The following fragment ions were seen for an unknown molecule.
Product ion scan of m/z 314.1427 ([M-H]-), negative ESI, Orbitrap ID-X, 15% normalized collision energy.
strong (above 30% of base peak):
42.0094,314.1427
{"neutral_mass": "315.1495", "precursor_ion": "C16H17FN5O-", "formula": "C16H18FN5O", "rdbe": "10", "groups": "benzene ring; furan; aryl fluoride", "smiles": "CCCCn1nnnc1NCc1ccc(-c2ccc(F)cc2)o1"}
